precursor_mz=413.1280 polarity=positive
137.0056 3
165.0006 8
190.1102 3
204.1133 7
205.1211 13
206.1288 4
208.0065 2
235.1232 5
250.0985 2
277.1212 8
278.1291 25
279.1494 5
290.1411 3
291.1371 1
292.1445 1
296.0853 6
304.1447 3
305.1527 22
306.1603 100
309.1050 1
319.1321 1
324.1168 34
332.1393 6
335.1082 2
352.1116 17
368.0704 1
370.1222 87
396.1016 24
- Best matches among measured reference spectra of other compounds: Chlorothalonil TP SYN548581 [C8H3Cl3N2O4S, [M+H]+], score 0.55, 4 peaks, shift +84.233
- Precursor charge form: [M+H]+
- Composition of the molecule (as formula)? C20H20N4O4S
- Top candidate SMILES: CCn1c(=O)n(CC)c2cc(NC3=C(C(N)=O)S(=O)(=O)c4ccccc43)ccc21
- Any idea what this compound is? 3-[(1,3-DIETHYL-2-OXO-2,3-DIHYDRO-1H-1,3-BENZIMIDAZOL-5-YL)AMINO]-1,1-DIOXO-1H-1-BENZOTHIOPHENE-2-CARBOXAMIDE
- Instrument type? Orbitrap ID-X
- CE: 30% (normalized)
